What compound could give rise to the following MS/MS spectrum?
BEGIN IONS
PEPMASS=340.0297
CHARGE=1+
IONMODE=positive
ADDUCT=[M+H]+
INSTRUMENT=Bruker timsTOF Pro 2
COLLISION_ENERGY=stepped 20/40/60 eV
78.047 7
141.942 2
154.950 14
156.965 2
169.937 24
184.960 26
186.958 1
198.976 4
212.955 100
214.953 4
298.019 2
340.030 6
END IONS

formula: C13H14BrN3O3
smiles: COc1cc(Br)cc(C(=O)N(C)Cc2noc(C)n2)c1
